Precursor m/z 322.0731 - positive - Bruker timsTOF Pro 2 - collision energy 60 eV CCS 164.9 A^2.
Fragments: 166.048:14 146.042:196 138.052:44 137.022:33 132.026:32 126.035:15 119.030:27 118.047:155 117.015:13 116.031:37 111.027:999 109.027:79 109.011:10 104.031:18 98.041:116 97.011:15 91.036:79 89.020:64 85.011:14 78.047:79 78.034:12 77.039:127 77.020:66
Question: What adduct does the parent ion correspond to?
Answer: [M+H]+
Question: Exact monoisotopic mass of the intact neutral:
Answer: 321.0646
Question: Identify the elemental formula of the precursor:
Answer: C13H15F3NO3S+
Question: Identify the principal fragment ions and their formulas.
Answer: 138.052 C5H7F3N+; 118.047 C5H6F2N+; 116.031 C5H4F2N+; 111.027 C6H7S+; 109.027 C4H4F3+; 91.036 C4H5F2+; 89.020 C4H3F2+; 77.020 C3H3F2+
Question: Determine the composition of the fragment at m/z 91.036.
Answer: C4H5F2+
Question: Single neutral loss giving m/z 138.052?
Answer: C8H8O3S
Question: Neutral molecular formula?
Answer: C13H14F3NO3S
Question: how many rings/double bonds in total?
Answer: 6
Question: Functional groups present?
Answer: carboxylic acid; amide; pyrrolidine; thiophene; trifluoromethyl
Question: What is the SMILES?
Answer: Cc1ccc(CC(=O)N2CCC(C(=O)O)(C(F)(F)F)C2)s1
